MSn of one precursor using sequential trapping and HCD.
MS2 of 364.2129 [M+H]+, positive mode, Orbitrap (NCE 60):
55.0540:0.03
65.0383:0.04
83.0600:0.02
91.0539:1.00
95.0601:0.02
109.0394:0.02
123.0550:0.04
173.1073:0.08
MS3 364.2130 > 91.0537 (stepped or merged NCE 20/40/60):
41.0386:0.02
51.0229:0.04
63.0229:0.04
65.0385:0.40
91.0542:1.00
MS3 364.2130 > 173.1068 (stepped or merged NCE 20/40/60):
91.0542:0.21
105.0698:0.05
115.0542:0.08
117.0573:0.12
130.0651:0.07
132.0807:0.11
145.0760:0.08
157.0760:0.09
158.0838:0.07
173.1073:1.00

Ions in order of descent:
C21H26N5O+ -(C14H19N5O)-> C7H7+
C21H26N5O+ -(C10H13N3O)-> C11H13N2+
1. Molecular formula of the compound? C21H25N5O
2. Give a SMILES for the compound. Cn1cc(C(=O)Nc2cnn(Cc3ccccc3)c2)c(C2CCCCC2)n1
